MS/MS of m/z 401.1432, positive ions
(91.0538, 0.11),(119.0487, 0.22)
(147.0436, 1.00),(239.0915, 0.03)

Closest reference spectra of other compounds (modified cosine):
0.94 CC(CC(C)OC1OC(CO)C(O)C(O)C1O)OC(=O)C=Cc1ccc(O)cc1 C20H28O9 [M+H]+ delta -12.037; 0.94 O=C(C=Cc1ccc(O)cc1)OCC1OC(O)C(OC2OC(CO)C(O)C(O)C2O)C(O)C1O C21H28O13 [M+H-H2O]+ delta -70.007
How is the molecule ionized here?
[M+H]+
Candidate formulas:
C15H24N6O3S2 (+2.0 ppm), C18H24O10 (-2.6 ppm), C14H29ClN4O3S2 (-2.6 ppm); 81 CHNOPSFCl formulas within 5 ppm
What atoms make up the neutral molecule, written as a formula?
C18H24O10
Q: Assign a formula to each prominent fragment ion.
147.0436 C9H7O2+, 119.0487 C8H7O+, 91.0538 C7H7+
Notable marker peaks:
147.0436 = coumaroyl acylium; 91.0538 = benzyl/tropylium
SMILES:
c1cc(C=CC(=O)OCC(O)COC2OC(CO)C(O)C(O)C2O)ccc1O
Assigned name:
Regaloside A
MS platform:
Orbitrap ID-X
Collision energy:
merged NCE 20/30/60
